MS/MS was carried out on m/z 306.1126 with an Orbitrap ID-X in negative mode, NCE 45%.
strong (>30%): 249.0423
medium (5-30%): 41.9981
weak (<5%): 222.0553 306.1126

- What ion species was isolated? [M-H]-
- what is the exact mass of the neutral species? 307.1208
- Molecular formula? C19H17NO3
- What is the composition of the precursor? C19H16NO3-
- Which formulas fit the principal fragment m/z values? 249.0423 C15H7NO3-, 41.9981 CNO-
- Notable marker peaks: 41.9981 = cyanate
- Assigned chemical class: Phenanthrenes and derivatives / Phenanthraquinones
- SMILES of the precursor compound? CC(C)(C)C(=O)Nc1ccc2c(c1)C(=O)C(=O)c1ccccc1-2
- Compound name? Propanamide, N-(9,10-dihydro-9,10-dioxo-2-phenanthrenyl)-2,2-dimethyl-
